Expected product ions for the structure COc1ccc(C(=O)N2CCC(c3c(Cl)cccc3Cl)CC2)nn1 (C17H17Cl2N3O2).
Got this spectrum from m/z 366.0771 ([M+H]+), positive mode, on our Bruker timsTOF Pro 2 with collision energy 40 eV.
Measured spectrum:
-----
137.0352 100
109.0406 82
366.0784 13
81.0457 12
82.0296 8
228.0347 6
178.0552 6
155.0454 5
166.0614 5
143.0864 4
184.9925 4
83.0248 4
153.0187 3
177.0470 3
158.9778 3
127.0511 3
-----
CCS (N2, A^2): 185.3
